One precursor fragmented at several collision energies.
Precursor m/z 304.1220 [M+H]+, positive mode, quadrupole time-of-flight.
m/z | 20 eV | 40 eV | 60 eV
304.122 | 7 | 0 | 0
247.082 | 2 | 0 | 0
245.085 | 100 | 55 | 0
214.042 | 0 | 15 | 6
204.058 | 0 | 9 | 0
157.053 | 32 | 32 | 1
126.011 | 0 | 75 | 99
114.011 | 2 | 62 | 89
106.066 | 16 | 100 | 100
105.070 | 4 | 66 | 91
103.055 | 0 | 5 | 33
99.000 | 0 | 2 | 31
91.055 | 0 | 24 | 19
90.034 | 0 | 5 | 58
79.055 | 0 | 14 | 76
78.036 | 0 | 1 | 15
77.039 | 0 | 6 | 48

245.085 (C14H14ClN2+) dominates at low energy and 106.066 (C7H8N+) at high energy.
1. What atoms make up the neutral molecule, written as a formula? C16H18ClN3O
2. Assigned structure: CN(Cc1ncccc1Cl)C(CC(N)=O)c1ccccc1
